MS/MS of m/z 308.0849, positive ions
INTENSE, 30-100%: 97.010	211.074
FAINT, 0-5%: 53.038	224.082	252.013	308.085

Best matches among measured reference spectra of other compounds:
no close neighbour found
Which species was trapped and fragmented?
[M+H]+
From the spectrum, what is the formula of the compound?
C17H13N3OS
Which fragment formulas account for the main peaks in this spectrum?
211.074 C12H9N3O+; 97.010 C5H5S+
double_bond_equivalents:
13
Anyone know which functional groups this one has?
aniline nitrogen, benzene ring, pyridine, thiophene
Deduced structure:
c1cncc(-c2nc3cc(NCc4cccs4)ccc3o2)c1
MS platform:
Orbitrap ID-X
Which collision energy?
NCE 45
